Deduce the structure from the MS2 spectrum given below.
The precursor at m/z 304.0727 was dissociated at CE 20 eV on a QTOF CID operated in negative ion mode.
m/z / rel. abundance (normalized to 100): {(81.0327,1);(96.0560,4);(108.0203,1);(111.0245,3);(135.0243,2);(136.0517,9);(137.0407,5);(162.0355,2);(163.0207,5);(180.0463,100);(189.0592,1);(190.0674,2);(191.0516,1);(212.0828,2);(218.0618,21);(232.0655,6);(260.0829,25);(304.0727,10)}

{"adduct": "[M-H]-", "formula": "C14H12FN3O4", "smiles": "O=C(O)Cn1ccc(NC(=O)C2Cc3cccc(F)c3O2)n1"}
